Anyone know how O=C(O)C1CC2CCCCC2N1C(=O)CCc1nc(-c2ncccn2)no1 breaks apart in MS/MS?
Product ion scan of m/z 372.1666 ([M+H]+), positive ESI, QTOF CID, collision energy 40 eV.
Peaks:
121.0513:100 122.0355:2 124.1124:29 157.0518:2 170.1180:9 175.0618:20 203.0573:20
